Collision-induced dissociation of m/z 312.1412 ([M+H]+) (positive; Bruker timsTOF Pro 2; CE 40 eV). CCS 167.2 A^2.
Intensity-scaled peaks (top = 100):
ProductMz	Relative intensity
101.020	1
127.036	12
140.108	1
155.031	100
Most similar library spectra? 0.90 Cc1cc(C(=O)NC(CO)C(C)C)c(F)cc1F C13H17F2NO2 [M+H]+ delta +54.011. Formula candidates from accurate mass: C13H20F3NO4 (-1.7 ppm), C16H19F2NO3 (+2.0 ppm), C13H24Cl2FN3 (+2.5 ppm), C11H19F6NO2 (+6.2 ppm), C11H22FN3O4S (+7.8 ppm); 30 CHNOPSFCl formulas within 10 ppm. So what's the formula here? C16H19F2NO3. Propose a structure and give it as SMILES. c1c(C)c(F)cc(C(=O)N2CCCCC2CCC(=O)O)c1F.
